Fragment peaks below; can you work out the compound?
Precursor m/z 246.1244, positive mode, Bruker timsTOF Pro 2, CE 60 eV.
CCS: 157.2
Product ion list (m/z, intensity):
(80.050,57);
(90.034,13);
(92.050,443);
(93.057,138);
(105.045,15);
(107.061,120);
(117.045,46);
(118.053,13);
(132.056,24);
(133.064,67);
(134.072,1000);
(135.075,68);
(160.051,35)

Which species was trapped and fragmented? [M+H]+
Anyone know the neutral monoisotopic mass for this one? 245.1164
Any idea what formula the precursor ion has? C13H16N3O2+
Lost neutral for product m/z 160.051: C5H10O
Elemental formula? C13H15N3O2
Double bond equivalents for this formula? 8
List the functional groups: amide, benzene ring, imidazole
Give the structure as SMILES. O=C(Nc1nc2ccccc2[nH]1)C1CCOCC1
What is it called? N-(1H-1,3-benzodiazol-2-yl)oxane-4-carboxamide
